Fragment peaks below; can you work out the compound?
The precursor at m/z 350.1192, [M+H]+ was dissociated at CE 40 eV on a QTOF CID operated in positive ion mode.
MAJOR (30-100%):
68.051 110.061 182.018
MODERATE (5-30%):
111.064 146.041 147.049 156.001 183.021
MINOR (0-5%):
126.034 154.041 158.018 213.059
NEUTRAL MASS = 349.1106
FORMULA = C16H17ClFN5O
SMILES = Cc1noc(C)c1CN(C)Cc1cn(-c2ccc(F)c(Cl)c2)nn1
